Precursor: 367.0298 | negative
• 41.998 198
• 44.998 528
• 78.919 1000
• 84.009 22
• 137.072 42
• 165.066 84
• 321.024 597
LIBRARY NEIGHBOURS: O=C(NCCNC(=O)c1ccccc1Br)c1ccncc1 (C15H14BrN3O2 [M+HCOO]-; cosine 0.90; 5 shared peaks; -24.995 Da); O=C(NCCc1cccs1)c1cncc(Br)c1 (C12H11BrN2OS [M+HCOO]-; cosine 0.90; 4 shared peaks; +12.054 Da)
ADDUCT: [M+HCOO]-
FORMULA: C14H15BrN2O2
FRAGMENTS: 321.024 C14H14BrN2O2-; 78.919 Br-; 41.998 CNO-
NEUTRAL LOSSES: CH2O2 (formic acid from the adduct) to 321.024
SMILES: Cn1cccc1C(O)CNC(=O)c1ccccc1Br
INSTRUMENT: Orbitrap ID-X, MSn scans merged into one pseudo-MS2
COLLISION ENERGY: stepped or merged NCE 15/20/40/60
